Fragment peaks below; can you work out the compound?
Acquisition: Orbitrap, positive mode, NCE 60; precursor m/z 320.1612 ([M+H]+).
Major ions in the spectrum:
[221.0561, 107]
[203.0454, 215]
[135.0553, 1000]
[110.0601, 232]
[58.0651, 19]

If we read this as [M+H]+, the neutral should be 320.1612 - 1.0073 = 319.1539 Da.
Formula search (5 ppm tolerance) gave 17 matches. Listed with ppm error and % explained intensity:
C9H21N9O2S +0.1 ppm, 100%
C8H23ClFN7O3 +1.3 ppm, 22%
C16H21N3O4 +2.2 ppm, 100%
C14H23F2N3OS +2.9 ppm, 100%
C11H22ClN7O2 +4.9 ppm, 36%
Fragment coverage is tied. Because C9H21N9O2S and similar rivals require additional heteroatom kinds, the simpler C16H21N3O4 is chosen (+2.2 ppm; RDBE 8).
Fragment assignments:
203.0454 C10H7N2O3+, loss of C6H15NO
135.0553 C7H7N2O+, loss of C9H15NO3
110.0601 C6H8NO+, loss of C10H14N2O3
Q: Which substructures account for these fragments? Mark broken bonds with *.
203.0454 *C(=O)c1c(O)nc2cc(C)ccn2c1=O
Spectrum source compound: Cc1ccn2c(=O)c(C(=O)NCCCOC(C)C)c(O)nc2c1, C16H21N3O4.
